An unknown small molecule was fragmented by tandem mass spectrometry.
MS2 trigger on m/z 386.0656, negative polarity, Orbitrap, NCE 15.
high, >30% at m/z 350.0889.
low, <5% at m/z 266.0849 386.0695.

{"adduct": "[M+Cl]-", "fragments": "350.0889 C17H20NO3S2-; 266.0849 C13H16NO3S-", "formula": "C17H21NO3S2", "rdbe": "8", "groups": "alcohol; sulfonamide; benzene ring; thiophene", "smiles": "CC(O)(CNS(=O)(=O)c1ccc2c(c1)CCCC2)c1cccs1"}
